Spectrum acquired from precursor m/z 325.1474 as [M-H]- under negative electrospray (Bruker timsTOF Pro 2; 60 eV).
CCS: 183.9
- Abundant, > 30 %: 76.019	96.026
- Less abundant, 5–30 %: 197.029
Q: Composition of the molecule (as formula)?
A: C18H19FN4O
Q: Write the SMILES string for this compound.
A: CN(C)CCn1ccc2ccc(NC(=O)c3ccncc3F)cc21
Q: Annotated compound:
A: N-{1-[2-(dimethylamino)ethyl]-1H-indol-6-yl}-3-fluoropyridine-4-carboxamide
